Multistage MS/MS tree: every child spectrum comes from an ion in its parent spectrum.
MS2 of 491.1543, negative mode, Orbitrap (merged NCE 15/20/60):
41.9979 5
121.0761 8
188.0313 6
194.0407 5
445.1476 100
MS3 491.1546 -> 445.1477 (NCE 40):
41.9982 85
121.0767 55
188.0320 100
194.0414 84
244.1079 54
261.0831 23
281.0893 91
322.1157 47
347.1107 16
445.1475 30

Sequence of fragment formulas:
C23H22F3N4O5- -(CH2O2)-> C22H20F3N4O3-
Question: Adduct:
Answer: [M+HCOO]-
Question: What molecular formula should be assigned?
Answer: C22H21F3N4O3
Question: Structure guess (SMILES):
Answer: O=C(NCc1ccco1)c1cc(C2CCN(C(=O)c3cccc(C(F)(F)F)c3)CC2)[nH]n1
